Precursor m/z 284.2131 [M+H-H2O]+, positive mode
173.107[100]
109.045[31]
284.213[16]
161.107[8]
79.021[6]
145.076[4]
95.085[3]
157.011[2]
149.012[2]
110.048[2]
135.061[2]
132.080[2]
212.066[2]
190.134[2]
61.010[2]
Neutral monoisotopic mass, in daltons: 301.2154. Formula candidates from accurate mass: C16H32NO2P (-2.2 ppm), C17H32ClNO (-2.8 ppm), C18H27N3O (+3.2 ppm), C8H25F2N9O (+4.6 ppm); 5 CHNOPSFCl formulas within 5 ppm. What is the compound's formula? C18H27N3O. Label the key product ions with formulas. 173.107 C11H13N2+, 161.107 C10H13N2+, 145.076 C9H9N2+. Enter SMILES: CCCn1c(CNCC2(O)CCCCC2)nc2ccccc21. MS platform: Orbitrap ID-X. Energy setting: NCE 30%.
